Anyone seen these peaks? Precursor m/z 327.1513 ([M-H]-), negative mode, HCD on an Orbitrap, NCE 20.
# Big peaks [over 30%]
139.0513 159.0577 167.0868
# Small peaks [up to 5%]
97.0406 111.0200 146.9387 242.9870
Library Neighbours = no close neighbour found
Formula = C19H21FN2O2
Smiles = CC(NC(=O)C(c1ccccc1)c1ccccc1)C(=O)NCCF
